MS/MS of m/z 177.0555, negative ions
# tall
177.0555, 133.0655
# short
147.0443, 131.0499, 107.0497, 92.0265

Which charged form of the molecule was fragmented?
[M-H]-
Possible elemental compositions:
C8H12F2S (0.0 ppm), C10H10O3 (-1.2 ppm), C5H11ClN4O (+3.6 ppm)
Which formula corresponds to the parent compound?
C10H10O3
What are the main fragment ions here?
133.0655 C9H9O-
What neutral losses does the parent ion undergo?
CO2 (carbon dioxide) to 133.0655
Identify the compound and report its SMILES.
c1ccc(C2CC2C(=O)O)cc1O
MS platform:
Orbitrap ID-X
Collision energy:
20% (normalized)
